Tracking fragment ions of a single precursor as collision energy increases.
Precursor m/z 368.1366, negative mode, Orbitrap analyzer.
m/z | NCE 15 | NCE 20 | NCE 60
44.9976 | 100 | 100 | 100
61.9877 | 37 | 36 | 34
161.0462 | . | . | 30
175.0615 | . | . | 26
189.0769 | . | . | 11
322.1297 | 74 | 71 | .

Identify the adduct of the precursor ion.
[M+HCOO]-
Major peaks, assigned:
322.1297 C17H16N5O2-, 161.0462 C7H5N4O-
Molecular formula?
C17H17N5O2
Which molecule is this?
N-benzyl-2-(4-oxo-4,6,7,8-tetrahydro-3H-pyrrolo[2,1-f]purin-3-yl)acetamide
Report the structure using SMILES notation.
O=C(Cn1cnc2nc3n(c2c1=O)CCC3)NCc1ccccc1
